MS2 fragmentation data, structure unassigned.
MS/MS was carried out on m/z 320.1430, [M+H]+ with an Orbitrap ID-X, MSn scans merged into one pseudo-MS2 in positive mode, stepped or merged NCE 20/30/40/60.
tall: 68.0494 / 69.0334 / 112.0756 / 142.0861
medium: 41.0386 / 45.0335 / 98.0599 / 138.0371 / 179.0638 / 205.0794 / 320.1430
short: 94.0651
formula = C16H21N3O2S
name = N-{2-[3,5-dimethyl-4-(thiophen-2-yl)-1H-pyrazol-1-yl]ethyl}oxolane-3-carboxamide
smiles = Cc1nn(CCNC(=O)C2CCOC2)c(C)c1-c1cccs1
